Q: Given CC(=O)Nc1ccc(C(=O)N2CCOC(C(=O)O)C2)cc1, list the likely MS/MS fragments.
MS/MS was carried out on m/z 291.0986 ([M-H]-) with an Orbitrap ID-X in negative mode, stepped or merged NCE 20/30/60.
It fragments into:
- pic 41.0030 / 185 (C2HO-)
- pic 43.0186 / 271 (C2H3O-)
- pic 117.0453 / 29 (C7H5N2-)
- pic 131.0609 / 134 (C8H7N2-)
- pic 159.0558 / 93 (C9H7N2O-)
- pic 161.0718 / 27 (C9H9N2O-)
- pic 173.0715 / 221 (C10H9N2O-)
- pic 178.0507 / 22 (C9H8NO3-)
- pic 203.0824 / 1000 (C11H11N2O2-)
- pic 247.1083 / 57 (C13H15N2O3-)
- pic 291.0980 / 949 (C14H15N2O5-)
